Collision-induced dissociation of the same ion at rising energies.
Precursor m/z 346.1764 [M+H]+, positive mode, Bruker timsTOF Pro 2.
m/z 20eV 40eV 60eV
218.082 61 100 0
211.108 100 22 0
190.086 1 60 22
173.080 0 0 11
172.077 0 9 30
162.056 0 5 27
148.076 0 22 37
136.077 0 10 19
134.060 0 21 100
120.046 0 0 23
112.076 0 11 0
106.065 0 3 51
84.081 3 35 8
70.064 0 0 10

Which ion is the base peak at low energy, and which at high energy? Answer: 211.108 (C10H15N2O3+) and 134.060 (C8H8NO+), respectively.
Fragments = 218.082 C12H12NO3+; 211.108 C10H15N2O3+; 190.086 C11H12NO2+; 172.077 C11H10NO+; 162.056 C9H8NO2+; 148.076 C9H10NO+; 136.077 C8H10NO+; 134.060 C8H8NO+
Formula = C18H23N3O4
Smiles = O=C(CCC(=O)N1CCOc2ccccc21)NC1CCCCNC1=O
